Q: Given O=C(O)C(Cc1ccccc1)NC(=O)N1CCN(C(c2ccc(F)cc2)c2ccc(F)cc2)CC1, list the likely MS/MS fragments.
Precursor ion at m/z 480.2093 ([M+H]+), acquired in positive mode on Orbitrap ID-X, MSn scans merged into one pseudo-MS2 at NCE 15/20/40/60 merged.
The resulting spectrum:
mass	Intensity
163.054	9.8
170.053	4.0
181.045	6.8
182.053	7.4
183.061	71.3
201.051	28.1
202.059	4.3
203.067	100.0
